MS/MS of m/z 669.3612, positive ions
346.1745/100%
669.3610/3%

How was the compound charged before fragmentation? [2M+Na]+. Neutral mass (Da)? 323.1845. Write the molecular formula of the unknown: C16H25N3O4. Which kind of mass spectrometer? Bruker timsTOF Pro 2. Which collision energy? 20 eV. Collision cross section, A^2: 258.5.
